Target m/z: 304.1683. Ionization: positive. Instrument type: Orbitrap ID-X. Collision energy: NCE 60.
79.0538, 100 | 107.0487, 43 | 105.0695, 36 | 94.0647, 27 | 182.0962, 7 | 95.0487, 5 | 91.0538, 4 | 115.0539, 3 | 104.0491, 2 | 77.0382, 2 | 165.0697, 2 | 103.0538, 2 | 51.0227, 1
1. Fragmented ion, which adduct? [M+H]+
2. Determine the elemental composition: C21H21NO
3. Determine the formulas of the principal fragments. 182.0962 C13H12N+; 107.0487 C7H7O+; 105.0695 C8H9+; 94.0647 C6H8N+; 79.0538 C6H7+
4. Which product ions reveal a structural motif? 91.0538 = benzyl/tropylium; 77.0382 = phenyl
5. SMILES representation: OC(CC(Nc1ccccc1)c1ccccc1)c1ccccc1
6. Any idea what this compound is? 3-Anilino-1,3-diphenyl-1-propanol
